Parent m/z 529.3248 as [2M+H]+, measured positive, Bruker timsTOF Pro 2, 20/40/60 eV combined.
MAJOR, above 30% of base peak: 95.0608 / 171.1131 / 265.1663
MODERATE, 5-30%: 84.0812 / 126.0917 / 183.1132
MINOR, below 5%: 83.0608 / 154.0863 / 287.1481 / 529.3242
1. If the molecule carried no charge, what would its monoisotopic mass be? 264.1586
2. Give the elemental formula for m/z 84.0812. C5H10N+
3. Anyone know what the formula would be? C13H20N4O2
4. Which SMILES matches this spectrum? CC(=O)N1CCC(C)(C(=O)NCc2c[nH]nc2C)C1
